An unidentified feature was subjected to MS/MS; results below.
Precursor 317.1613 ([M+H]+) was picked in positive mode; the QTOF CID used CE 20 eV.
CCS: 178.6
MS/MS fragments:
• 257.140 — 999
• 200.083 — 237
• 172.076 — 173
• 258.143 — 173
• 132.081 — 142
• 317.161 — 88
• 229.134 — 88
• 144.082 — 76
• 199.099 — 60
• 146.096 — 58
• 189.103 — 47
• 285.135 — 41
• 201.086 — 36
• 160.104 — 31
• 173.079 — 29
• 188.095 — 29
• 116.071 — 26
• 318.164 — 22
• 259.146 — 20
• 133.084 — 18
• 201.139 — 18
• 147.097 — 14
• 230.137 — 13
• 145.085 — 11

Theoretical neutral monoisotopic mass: 316.1535. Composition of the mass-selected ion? C16H21N4O3+. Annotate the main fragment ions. 285.135 C15H17N4O2+; 257.140 C14H17N4O+; 200.083 C11H10N3O+; 199.099 C11H11N4+. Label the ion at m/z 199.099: C11H11N4+. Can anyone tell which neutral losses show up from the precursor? CH4O (methanol) to 285.135. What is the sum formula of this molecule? C16H20N4O3. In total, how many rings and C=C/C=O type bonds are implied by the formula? 9. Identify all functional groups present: ester; amide; methoxy; benzene ring. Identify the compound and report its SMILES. COC(=O)C(C)(C)NC(=O)c1nnn(-c2ccc(C)cc2)c1C. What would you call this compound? methyl 2-methyl-2-{[5-methyl-1-(4-methylphenyl)-1H-1,2,3-triazol-4-yl]formamido}propanoate.
